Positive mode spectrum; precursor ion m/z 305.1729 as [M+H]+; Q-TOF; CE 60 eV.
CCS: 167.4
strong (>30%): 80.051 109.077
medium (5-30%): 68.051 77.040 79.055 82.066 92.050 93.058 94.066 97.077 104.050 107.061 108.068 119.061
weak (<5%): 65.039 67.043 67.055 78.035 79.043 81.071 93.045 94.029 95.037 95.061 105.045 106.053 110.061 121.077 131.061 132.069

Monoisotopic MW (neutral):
304.1648
Determine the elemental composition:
C14H20N6O2
What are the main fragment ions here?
109.077 C6H9N2+, 108.068 C6H8N2+, 107.061 C6H7N2+, 94.066 C6H8N+, 92.050 C6H6N+, 82.066 C5H8N+, 80.051 C5H6N+, 68.051 C4H6N+
Loss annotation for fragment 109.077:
C8H12N4O2
Inferred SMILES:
COC1CN(C(=O)Cn2nc(C)cc2C)CC1c1c[nH]nn1
